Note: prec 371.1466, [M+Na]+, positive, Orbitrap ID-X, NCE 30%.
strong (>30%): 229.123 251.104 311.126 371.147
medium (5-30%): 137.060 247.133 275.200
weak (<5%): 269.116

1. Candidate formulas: C15H20F4N4O (+0.2 ppm), C19H24O6 (+0.3 ppm), C17H24ClF3N2 (-1.8 ppm); 33 CHNOPSFCl formulas within 5 ppm
2. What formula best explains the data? C19H24O6
3. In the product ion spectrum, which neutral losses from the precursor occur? C2H4O2 (acetic acid) to 311.126
4. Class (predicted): Sesquiterpenoids
5. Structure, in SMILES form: CC(=O)OC1CCC(C)C2(C)C(OC(C)=O)c3c(C)coc3C(=O)C12
